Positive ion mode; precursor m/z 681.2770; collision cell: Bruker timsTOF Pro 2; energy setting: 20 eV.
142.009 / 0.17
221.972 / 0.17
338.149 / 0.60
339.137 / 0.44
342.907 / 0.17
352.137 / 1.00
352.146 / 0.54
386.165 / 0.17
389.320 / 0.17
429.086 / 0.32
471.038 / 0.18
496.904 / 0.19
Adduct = [2M+Na]+
Formula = C16H21F2NO4
Precursor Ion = C32H42F4N2NaO8+
Smiles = COc1cccc(C(=O)NC2CC(OC(C)C)C2)c1OC(F)F
